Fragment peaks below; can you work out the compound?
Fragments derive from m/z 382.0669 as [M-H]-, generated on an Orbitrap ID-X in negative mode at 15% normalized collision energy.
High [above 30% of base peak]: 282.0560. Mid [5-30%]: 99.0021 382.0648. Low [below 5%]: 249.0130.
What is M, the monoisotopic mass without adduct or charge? 383.0740
Precursor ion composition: C19H13FN3O3S-
Which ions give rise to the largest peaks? 99.0021 C3H3N2S-
Fragment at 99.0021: C3H3N2S-
The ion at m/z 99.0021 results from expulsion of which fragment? C16H10FNO3
What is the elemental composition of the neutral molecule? C19H14FN3O3S
Unsaturation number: 14
Can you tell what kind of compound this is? Isoindolines
Groups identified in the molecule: amide; lactam; phenol; benzene ring; thiazole; aryl fluoride
Connectivity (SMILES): O=C(Nc1nccs1)C(c1cc(F)ccc1O)N1Cc2ccccc2C1=O
